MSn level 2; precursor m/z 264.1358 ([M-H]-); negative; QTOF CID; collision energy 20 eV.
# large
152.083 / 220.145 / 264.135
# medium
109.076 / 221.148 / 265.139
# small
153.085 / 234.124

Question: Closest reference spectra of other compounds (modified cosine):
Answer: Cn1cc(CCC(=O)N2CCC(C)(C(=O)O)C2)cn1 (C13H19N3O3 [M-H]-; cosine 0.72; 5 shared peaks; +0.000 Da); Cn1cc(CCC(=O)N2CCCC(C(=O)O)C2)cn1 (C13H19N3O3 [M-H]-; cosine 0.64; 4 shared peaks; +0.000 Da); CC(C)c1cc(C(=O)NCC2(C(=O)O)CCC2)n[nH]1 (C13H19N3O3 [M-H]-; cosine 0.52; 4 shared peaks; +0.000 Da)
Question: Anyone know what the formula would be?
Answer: C13H19N3O3
Question: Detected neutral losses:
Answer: CO2 (carbon dioxide) to 220.145
Question: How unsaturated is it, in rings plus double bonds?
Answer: 6
Question: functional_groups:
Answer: carboxylic acid, amide, pyrrolidine, pyrazole
Question: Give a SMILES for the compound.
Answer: Cc1nn(C)c(C)c1C(=O)N1CCC(C)(C(=O)O)C1
Question: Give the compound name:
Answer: 3-methyl-1-(1,3,5-trimethyl-1H-pyrazole-4-carbonyl)pyrrolidine-3-carboxylic acid
